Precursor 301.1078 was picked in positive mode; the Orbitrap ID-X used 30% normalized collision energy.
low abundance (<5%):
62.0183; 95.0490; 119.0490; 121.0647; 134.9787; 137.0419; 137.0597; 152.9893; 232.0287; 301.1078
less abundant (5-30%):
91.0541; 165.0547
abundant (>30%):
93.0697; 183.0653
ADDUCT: [M+H]+
FORMULA: C17H16O5
SMILES: O=C(COC(=O)C1C2CC3OC(=O)C1C3C2)c1ccccc1
